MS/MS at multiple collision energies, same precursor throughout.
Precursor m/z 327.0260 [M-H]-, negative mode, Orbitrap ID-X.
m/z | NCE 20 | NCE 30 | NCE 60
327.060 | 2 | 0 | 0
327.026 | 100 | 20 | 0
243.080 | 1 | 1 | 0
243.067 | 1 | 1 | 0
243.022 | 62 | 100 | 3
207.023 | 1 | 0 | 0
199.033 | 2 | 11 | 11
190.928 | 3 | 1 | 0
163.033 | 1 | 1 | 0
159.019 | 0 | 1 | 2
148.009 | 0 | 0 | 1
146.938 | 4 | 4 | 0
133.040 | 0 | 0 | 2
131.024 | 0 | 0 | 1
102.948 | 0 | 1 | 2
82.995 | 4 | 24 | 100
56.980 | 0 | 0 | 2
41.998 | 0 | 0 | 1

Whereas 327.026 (C16H11N2O2S2-) is the most intense fragment under gentle conditions, 82.995 (C4H3S-) prevails under harsh ones.
- Top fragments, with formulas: 243.022 C12H7N2O2S-; 199.033 C11H7N2S-; 82.995 C4H3S-
- Give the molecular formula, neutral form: C16H12N2O2S2
- Identify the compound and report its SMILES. O=C(Nc1ccccc1NC(=O)c1cccs1)c1cccs1
